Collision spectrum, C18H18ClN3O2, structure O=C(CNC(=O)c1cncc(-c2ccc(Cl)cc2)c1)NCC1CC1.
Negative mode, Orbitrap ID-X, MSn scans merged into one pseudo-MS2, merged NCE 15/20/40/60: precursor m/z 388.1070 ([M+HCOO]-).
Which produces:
342.101 100 C18H17ClN3O2-
153.067 43 C7H9N2O2-
41.998 14 CNO-
245.049 9 C13H10ClN2O-
188.027 8 C11H7ClN-
125.072 5 C6H9N2O-
271.028 3 C14H8ClN2O2-
44.998 3
